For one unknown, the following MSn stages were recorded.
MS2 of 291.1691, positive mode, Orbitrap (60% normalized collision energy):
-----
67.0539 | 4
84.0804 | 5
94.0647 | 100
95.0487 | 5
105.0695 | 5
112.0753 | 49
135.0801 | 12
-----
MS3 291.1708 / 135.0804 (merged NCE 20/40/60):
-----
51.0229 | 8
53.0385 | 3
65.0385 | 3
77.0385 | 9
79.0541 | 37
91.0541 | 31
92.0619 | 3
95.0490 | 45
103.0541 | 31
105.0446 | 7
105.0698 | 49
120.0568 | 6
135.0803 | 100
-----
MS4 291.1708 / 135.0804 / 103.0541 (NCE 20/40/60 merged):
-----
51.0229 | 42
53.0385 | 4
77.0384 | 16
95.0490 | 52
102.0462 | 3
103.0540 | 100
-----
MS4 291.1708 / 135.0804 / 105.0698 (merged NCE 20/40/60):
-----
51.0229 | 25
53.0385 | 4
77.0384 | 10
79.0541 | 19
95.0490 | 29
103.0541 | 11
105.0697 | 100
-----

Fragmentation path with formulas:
C16H23N2O3+, minus C7H12N2O2 gives C9H11O+, minus CH4O gives C8H7+
C16H23N2O3+, minus C7H12N2O2 gives C9H11O+, minus CH2O gives C8H9+
adduct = [M+H]+
formula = C16H22N2O3
smiles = COc1cccc(CCNC(=O)C2CC3OCCC3N2)c1
name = rac-(3aR,5R,6aR)-N-[2-(3-methoxyphenyl)ethyl]-hexahydro-2H-furo[3,2-b]pyrrole-5-carboxamide
